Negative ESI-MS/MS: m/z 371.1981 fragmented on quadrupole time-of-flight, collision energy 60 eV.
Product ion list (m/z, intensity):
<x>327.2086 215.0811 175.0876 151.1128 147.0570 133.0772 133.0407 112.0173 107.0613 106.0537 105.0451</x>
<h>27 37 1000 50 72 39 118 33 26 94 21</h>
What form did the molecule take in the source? [M-H]-
Formula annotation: C21H28N2O4
Canonical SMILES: CC(CC(=O)O)(C(=O)Nc1ccc(N2CCCC2=O)cc1)C1CCCCC1
